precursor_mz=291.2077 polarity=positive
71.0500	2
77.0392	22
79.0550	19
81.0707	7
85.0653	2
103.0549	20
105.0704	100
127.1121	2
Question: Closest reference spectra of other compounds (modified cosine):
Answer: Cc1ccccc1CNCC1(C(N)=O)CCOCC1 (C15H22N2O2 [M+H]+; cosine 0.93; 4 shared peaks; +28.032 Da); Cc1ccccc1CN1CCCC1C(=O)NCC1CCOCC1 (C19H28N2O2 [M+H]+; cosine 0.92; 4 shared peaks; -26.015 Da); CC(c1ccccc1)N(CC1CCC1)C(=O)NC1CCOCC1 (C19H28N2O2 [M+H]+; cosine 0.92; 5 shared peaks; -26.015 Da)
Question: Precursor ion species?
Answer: [M+H]+
Question: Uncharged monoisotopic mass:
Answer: 290.1994
Question: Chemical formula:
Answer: C17H26N2O2
Question: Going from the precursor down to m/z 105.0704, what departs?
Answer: C9H18N2O2
Question: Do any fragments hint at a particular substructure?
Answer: 77.0392 = phenyl
Question: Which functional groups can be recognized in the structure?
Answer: urea; benzene ring
Question: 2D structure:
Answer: Cc1ccccc1CNC(=O)NCCCC1CCCCO1
Question: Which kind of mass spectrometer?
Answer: Bruker timsTOF Pro 2
Question: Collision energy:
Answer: 60 eV
Question: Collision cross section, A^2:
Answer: 169.7
